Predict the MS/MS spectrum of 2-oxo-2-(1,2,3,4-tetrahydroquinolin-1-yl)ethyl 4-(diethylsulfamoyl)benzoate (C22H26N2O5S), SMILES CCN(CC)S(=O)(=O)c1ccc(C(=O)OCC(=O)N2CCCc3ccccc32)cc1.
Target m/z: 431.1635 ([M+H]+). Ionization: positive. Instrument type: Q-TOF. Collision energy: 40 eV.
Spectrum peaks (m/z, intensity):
[77.0385, 5] / [92.0166, 3] / [105.0338, 33] / [120.0482, 11] / [134.0964, 3] / [176.1073, 41] / [240.0692, 100] / [242.0668, 7]
CCS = 212.2
